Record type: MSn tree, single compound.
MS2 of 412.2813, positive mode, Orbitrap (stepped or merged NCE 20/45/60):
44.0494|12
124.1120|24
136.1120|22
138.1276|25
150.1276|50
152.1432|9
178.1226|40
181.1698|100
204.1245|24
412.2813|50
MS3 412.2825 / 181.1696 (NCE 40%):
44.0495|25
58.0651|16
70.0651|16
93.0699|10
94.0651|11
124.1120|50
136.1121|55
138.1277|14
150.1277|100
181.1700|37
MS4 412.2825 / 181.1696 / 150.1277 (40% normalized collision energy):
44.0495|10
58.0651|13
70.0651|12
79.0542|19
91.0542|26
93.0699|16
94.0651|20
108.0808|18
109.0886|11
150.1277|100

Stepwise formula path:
C22H34N7O+, minus C11H13N5O gives C11H21N2+, minus CH5N gives C10H16N+
State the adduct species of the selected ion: [M+H]+. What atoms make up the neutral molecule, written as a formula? C22H33N7O. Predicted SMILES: c1c(C)nn(-c2nc(C)cc(C)n2)c1NC(=O)CN1CCCC2(CCN(C)CC2)C1.
